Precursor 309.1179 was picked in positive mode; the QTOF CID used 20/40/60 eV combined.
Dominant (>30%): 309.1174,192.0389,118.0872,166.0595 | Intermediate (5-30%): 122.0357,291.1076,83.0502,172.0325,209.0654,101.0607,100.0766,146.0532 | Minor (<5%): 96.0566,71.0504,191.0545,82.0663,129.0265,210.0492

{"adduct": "[M+H]+", "formula": "C11H15F3N4O3", "name": "3-[3-(hydroxymethyl)oxolan-3-yl]-1-[1-(2,2,2-trifluoroethyl)-1H-pyrazol-3-yl]urea", "smiles": "O=C(Nc1ccn(CC(F)(F)F)n1)NC1(CO)CCOC1"}
